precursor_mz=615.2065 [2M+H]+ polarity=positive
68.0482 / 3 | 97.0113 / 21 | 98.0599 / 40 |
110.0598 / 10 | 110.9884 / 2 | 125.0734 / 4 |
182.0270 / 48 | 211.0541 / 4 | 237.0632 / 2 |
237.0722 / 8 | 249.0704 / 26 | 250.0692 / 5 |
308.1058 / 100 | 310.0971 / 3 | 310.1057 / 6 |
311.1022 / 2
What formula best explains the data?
C14H17N3O3S
Annotated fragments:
182.0270 C8H8NO2S+; 110.0598 C6H8NO+; 98.0599 C5H8NO+; 97.0113 C5H5S+; 68.0482 C4H6N+
Top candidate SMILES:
CC(=O)NCc1ccc(C(=O)NCc2c(C)noc2C)s1
Which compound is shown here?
N-[(3,5-dimethyl-1,2-oxazol-4-yl)methyl]-5-(acetamidomethyl)thiophene-2-carboxamide
Which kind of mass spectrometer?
Bruker timsTOF Pro 2
Energy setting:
20/40/60 eV combined
CCS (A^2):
223.0
